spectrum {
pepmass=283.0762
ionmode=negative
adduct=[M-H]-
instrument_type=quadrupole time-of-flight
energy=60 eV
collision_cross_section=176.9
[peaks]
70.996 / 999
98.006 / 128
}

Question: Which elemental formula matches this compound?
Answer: C12H16N2O4S
Question: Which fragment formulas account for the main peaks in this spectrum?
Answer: 98.006 C4H4NS-
Question: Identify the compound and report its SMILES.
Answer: Cc1ncsc1C(=O)N(CC(=O)O)C1CCOCC1
